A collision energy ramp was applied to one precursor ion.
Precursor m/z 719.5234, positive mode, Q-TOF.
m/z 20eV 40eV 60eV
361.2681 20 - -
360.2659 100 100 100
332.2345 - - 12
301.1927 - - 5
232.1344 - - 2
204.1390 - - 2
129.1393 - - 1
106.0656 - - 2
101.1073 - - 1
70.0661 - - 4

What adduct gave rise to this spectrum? [2M+H]+. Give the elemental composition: C21H33N3O2. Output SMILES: CCN(C)C1CCN(C(=O)Cc2ccc(NC(=O)CC(C)(C)C)cc2)C1.
